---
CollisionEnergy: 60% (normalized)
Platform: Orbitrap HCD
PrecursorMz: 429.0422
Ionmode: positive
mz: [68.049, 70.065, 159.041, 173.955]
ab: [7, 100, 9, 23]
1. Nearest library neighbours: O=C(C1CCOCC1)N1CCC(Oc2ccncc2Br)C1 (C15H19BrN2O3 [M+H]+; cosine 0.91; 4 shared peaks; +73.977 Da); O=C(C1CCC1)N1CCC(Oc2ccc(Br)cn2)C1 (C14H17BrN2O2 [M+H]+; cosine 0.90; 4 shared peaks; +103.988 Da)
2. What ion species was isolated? [M+H]+
3. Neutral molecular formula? C18H16BrF3N2O2
4. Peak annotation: 173.955 C5H5BrNO+; 159.041 C8H6F3+; 70.065 C4H8N+; 68.049 C4H6N+
5. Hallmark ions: 70.065 = pyrrolinium (proline/pyrrolidine immonium)
6. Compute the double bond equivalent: 10
7. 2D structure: C(=O)(Cc1cccc(C(F)(F)F)c1)N1CCC(Oc2ccc(Br)cn2)C1
